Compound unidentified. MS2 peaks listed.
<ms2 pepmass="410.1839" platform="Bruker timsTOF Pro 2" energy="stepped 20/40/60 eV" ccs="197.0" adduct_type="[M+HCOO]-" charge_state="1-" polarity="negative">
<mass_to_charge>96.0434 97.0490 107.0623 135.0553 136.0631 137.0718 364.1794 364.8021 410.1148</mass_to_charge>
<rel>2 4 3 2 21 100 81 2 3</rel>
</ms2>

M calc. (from [M+HCOO]-): 410.1839 - 44.9982 = 365.1857 Da
Formula: C20H23N5O2, +1.4 ppm, RDBE 12 (one of 42 candidates at 10 ppm).
Formulas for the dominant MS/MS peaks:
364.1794 C20H22N5O2-, loss of formic acid from the adduct (CH2O2)
137.0718 C7H9N2O-, loss of C14H15N3O3
Candidate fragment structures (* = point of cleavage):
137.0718 *OCC(*)c1c(C)n[nH]c1C
Structure: Cc1n[nH]c(C)c1C1COCCN1C(=O)c1ccc(-n2nccc2C)cc1 (C20H23N5O2).
